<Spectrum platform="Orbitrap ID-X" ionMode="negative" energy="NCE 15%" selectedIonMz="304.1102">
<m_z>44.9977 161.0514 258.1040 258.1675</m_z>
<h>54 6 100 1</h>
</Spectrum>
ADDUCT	[M+HCOO]-
NEUTRAL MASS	259.1121
FORMULA	C14H14FN3O
PRECURSOR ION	C15H15FN3O3-
FRAGMENTS	258.1040 C14H13FN3O-; 161.0514 C9H6FN2-
GROUPS	amide, benzene ring, pyrazole, aryl fluoride
SMILES	O=C(NCC1CC1)c1cc(-c2ccn[nH]2)ccc1F
